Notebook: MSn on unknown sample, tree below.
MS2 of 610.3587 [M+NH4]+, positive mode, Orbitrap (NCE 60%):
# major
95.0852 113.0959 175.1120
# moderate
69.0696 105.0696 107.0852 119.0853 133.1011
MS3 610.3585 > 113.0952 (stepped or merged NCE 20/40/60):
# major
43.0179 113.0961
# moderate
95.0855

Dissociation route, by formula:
C32H52NO10+ -(C25H39NO9)-> C7H13O+
formula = C32H48O10
class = Lipids and lipid-like molecules > Prenol lipids > Triterpenoids
smiles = CC(=O)OC(C)(C)CCC(=O)C(C)(O)C1C(O)CC2(C)C3CC=C(C(C)(C)C(=O)O)C(CC(=O)O)C3(C)C(=O)CC12C
